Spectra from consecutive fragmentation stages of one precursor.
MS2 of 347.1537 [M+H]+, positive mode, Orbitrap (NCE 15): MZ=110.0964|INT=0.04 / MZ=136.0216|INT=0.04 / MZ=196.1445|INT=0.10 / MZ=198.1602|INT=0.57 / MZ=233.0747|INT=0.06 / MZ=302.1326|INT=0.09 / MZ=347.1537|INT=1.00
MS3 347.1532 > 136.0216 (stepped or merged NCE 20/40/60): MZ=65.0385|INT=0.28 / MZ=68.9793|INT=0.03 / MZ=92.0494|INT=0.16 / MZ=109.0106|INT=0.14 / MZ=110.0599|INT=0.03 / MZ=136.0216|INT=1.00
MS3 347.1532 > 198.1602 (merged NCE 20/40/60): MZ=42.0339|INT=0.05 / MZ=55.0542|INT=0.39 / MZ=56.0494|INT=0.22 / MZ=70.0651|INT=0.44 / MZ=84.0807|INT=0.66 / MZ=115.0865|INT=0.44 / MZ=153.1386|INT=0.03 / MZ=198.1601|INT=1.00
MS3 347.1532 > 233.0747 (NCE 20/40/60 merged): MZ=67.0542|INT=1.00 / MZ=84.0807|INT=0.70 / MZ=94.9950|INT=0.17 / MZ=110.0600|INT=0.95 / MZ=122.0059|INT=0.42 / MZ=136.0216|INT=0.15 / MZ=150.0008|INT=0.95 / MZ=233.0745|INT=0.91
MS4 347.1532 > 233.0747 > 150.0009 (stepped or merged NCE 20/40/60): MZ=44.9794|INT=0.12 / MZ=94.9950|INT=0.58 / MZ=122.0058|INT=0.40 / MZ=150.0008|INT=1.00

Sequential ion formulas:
C17H23N4O2S+ -(C7H3NOS)-> C10H20N3O+
C17H23N4O2S+ -(C5H10N2O)-> C12H13N2OS+ -(C5H9N)-> C7H4NOS+
Formula	C17H22N4O2S
Smiles	NC(=O)C1CCCN1C1CCN(C(=O)c2cc3ccsc3[nH]2)CC1
